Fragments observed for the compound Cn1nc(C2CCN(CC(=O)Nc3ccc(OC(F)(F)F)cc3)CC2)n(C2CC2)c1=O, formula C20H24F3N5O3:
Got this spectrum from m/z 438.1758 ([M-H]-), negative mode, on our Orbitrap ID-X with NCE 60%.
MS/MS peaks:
Strong: 84.9900 [CF3O-], 134.0238, 176.0320
Medium: 110.0404, 155.0039
